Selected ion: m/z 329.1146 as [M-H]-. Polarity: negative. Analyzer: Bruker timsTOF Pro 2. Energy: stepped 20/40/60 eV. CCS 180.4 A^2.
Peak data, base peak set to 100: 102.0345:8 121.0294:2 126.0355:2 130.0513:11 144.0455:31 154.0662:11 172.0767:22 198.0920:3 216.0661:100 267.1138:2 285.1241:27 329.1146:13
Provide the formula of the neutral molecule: C17H18N2O5. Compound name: 4-[3-(5-phenyl-1,3-oxazol-2-yl)propanoyl]morpholine-3-carboxylic acid. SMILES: O=C(O)C1COCCN1C(=O)CCc1ncc(-c2ccccc2)o1.
